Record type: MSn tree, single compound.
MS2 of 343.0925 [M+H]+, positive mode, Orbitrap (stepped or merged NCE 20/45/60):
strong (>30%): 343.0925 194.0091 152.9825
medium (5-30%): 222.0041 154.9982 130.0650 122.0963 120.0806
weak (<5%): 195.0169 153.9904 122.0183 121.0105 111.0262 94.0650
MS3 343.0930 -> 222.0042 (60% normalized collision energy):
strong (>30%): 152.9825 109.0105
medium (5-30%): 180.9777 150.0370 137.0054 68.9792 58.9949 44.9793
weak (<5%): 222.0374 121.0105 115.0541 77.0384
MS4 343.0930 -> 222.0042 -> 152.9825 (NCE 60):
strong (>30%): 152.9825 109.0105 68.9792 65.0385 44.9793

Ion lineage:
C18H19N2OS2+ -(C8H11N)-> C10H8NOS2+
Give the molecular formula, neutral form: C18H18N2OS2
Can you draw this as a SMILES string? CCc1ccccc1NC(=O)Cc1sc(C)nc1-c1cccs1
